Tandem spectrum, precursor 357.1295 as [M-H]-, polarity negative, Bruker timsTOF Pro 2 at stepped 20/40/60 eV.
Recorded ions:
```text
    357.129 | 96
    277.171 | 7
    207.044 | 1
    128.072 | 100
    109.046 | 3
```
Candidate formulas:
C16H23FN2O4S (+1.5 ppm), C13H24F2N2O5S (-1.7 ppm), C11H27ClN6OS2 (-2.4 ppm), C13H22ClF3N4O2 (-4.4 ppm); 90 CHNOPSFCl formulas within 10 ppm
Candidate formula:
C16H23FN2O4S
Which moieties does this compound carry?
carboxylic acid; sulfonamide; benzene ring; piperidine; aryl fluoride
Tentative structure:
CCC(Cc1ccc(F)cc1)NS(=O)(=O)N1CCC(C(=O)O)CC1
Putative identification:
1-{[1-(4-fluorophenyl)butan-2-yl]sulfamoyl}piperidine-4-carboxylic acid
